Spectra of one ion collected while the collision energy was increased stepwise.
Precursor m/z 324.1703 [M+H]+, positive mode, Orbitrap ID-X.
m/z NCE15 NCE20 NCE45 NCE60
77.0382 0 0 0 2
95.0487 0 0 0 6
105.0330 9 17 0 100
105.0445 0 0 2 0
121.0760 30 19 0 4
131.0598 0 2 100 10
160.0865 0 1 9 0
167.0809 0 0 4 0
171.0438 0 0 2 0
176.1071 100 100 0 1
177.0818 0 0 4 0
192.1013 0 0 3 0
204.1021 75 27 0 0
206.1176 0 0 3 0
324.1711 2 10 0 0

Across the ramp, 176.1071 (C11H14NO+) is the base peak at the low end and 105.0330 (C7H5O+) at the high end.
FRAGMENTS: 204.1021 C12H14NO2+, 176.1071 C11H14NO+, 131.0598 C8H7N2+, 121.0760 C7H9N2+, 105.0330 C7H5O+
FORMULA: C19H21N3O2
SMILES: C(=O)(NN=Cc1ccccc1)C(NC(=O)c1ccccc1)C(C)C
